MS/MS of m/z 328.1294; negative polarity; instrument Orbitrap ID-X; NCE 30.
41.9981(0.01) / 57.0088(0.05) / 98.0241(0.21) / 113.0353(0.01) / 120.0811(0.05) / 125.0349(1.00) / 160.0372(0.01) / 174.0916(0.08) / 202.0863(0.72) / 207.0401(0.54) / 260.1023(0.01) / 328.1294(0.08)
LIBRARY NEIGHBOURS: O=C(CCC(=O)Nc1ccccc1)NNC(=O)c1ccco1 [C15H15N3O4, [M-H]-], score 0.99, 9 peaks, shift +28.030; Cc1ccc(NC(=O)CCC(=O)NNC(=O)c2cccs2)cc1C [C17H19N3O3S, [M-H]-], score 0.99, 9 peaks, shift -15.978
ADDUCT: [M-H]-
NEUTRAL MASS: 329.1376
FORMULA: C17H19N3O4
SMILES: N(NC(=O)CCC(=O)Nc1ccc(C)cc1C)C(=O)c1ccco1
NAME: N-(2,4-dimethylphenyl)-4-[2-(2-furoyl)hydrazino]-4-oxobutanamide
